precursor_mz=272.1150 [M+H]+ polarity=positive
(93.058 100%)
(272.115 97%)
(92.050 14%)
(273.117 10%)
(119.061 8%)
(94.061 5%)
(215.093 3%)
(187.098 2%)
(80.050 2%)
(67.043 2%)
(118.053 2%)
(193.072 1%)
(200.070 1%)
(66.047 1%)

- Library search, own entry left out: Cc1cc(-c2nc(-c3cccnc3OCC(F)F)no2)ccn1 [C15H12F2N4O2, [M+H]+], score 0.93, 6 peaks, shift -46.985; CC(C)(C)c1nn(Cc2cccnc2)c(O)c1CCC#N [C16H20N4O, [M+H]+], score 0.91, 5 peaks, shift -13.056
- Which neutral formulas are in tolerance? C7H19Cl2N7 (-0.6 ppm), C13H13N5O2 (+2.9 ppm), C13H21NOS2 (+4.7 ppm), C10H19F2NO3S (+8.7 ppm); 20 CHNOPSFCl formulas within 10 ppm
- Which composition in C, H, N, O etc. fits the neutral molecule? C13H13N5O2
- Identify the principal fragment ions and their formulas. 93.058 C6H7N+, 92.050 C6H6N+
- Substructure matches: pyridine, imidazole, pyrimidine
- SMILES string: Cn1c(=O)c2c(ncn2Cc2ccncc2)n(C)c1=O
- Which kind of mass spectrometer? Bruker timsTOF Pro 2
- Which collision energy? stepped 20/40/60 eV
- Collision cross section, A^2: 167.2
